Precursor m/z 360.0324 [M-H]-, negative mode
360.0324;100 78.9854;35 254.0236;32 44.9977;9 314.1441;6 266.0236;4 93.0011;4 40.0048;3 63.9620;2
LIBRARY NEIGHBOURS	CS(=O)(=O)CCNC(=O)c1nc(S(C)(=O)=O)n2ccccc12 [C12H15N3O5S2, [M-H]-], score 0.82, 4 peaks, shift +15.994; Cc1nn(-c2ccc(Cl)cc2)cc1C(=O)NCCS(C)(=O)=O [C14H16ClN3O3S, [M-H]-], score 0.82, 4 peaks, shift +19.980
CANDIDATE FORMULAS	C13H14ClFN3O4P (+0.6 ppm), C12H15N3O6S2 (-1.5 ppm), C8H8F5N7O2S (+4.5 ppm), C9H16FN3O7S2 (-4.7 ppm), C10H7ClF3N9O (-4.8 ppm); 65 CHNOPSFCl formulas within 5 ppm
FORMULA	C12H15N3O6S2
FRAGMENTS	266.0236 C10H8N3O4S-; 254.0236 C9H8N3O4S-; 93.0011 C2H5O2S-; 78.9854 CH3O2S-
GROUPS	imide, sulfone, sulfonamide, pyridine
SMILES	CS(=O)(=O)CCNS(=O)(=O)c1ccc(N2C(=O)CCC2=O)nc1
INSTRUMENT	Orbitrap ID-X
COLLISION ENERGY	20% (normalized)
